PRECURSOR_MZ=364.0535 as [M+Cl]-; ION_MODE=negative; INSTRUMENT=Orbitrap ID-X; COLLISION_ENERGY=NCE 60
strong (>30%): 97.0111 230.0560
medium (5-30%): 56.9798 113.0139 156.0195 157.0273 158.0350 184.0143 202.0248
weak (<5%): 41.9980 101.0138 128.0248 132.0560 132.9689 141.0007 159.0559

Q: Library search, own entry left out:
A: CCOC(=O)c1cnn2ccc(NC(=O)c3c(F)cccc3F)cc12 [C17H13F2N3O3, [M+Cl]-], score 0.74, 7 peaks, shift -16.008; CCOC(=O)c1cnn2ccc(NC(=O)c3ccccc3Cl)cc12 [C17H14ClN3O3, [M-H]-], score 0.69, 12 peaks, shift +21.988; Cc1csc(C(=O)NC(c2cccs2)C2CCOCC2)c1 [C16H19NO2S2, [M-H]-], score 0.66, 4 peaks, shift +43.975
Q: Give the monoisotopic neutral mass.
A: 329.0834
Q: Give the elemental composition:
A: C16H15N3O3S
Q: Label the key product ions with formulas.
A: 230.0560 C11H8N3O3-, 113.0139 C7HN2-, 97.0111 C5H5S-
Q: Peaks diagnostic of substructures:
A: 41.9980 = cyanate
Q: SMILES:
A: c1c(C)csc1C(=O)Nc1ccn2ncc(C(=O)OCC)c2c1
